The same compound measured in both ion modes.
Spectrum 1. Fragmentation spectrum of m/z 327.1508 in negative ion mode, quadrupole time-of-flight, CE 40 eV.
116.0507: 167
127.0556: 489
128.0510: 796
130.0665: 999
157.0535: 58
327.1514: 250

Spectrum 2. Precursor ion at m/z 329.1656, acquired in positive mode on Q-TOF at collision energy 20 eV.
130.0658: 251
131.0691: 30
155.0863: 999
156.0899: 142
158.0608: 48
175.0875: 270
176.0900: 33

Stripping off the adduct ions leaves 328.1581 from 327.1508 as [M-H]-; 328.1583 from 329.1656 as [M+H]+.
1. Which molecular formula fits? C22H20N2O
2. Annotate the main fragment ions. from the [M+H]+ precursor, 175.0875 C10H11N2O+; 158.0608 C10H8NO+; 155.0863 C12H11+; 130.0658 C9H8N+
3. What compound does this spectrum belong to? 2-(1H-indol-3-yl)-N-[1-(naphthalen-2-yl)ethyl]acetamide
4. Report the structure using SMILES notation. c1cc2ccccc2cc1C(C)NC(=O)Cc1c[nH]c2ccccc12
